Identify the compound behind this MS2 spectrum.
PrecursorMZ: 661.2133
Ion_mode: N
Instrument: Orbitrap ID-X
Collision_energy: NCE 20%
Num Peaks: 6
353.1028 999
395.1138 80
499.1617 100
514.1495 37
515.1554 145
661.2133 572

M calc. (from [M-H]-): 661.2133 + 1.0073 = 662.2206 Da
Entry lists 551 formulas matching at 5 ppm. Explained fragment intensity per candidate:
C30H34N10O4S2 0.0 ppm, 100%
C17H41F2N10O9PS2 +0.1 ppm, 100%
C32H38O15 -0.7 ppm, 100%
Rather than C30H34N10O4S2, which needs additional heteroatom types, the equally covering C32H38O15 is selected (-0.7 ppm, RDBE 14).
How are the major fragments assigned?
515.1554 C26H27O11-, loss of an anhydro-deoxyhexose (C6H10O4)
514.1495 C26H26O11-, loss of C6H11O4
499.1617 C26H27O10-, loss of an anhydrohexose (C6H10O5)
395.1138 C22H19O7-, loss of C10H18O8
353.1028 C20H17O6-, loss of C12H20O9
Structure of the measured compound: Epimedoside A, C32H38O15, o1c(-c2ccc(O)cc2)c(OC2OC(C)C(O)C(O)C2O)c(=O)c2c(O)cc(OC3OC(CO)C(O)C(O)C3O)c(CC=C(C)C)c12.
